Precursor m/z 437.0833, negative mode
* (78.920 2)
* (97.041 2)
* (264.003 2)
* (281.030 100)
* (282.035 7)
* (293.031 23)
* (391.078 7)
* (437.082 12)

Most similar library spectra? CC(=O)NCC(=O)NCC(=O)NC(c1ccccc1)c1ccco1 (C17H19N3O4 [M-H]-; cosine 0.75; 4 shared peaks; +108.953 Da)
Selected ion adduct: [M+HCOO]-
MolecularFormula: C17H21BrN4O2
Major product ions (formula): 391.078 C17H20BrN4O2-; 293.031 C13H14BrN2O-; 281.030 C12H14BrN2O-
Characteristic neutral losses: CH2O2 (formic acid from the adduct) to 391.078
2D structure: Cc1noc(CCNC(=O)NC2CCCCc3cc(Br)ccc32)n1
Which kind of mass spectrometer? Bruker timsTOF Pro 2
CE: 20/40/60 eV combined
Collision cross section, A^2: 204.1
